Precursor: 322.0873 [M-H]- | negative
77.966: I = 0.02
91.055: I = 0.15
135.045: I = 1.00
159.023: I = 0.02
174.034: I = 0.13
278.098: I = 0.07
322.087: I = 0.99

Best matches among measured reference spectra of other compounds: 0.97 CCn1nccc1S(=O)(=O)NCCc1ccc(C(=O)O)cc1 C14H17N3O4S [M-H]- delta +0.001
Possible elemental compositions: C14H17N3O4S (+1.9 ppm), C12H19FNO6P (+3.6 ppm), C10H17N3O9 (-5.9 ppm); 63 CHNOPSFCl formulas within 10 ppm
Best-fit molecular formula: C14H17N3O4S
Main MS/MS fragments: 278.098 C13H16N3O2S-, 174.034 C5H8N3O2S-, 135.045 C8H7O2-, 91.055 C7H7-
Identify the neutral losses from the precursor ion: CO2 (carbon dioxide) to 278.098
Structure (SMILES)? Cc1cnn(C)c1S(=O)(=O)NCCc1ccc(C(=O)O)cc1
Which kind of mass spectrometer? Bruker timsTOF Pro 2
Energy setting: 20/40/60 eV combined
CCS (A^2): 168.8
